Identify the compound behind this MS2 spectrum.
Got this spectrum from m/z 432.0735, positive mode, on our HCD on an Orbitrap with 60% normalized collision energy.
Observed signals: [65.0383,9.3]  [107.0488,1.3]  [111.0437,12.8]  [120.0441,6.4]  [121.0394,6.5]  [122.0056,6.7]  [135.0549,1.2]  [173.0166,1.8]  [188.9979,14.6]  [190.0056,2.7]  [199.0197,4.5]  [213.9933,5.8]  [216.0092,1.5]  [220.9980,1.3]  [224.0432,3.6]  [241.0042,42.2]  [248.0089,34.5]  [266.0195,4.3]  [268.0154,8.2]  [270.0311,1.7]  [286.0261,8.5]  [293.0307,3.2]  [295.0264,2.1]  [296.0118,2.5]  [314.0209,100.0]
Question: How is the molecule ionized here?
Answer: [M+H]+
Question: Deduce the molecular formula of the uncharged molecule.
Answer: C19H12F3N5O2S
Question: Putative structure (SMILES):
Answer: O=C(NN=Cc1cccc(O)c1)c1cc2nc(-c3cccs3)cc(C(F)(F)F)n2n1
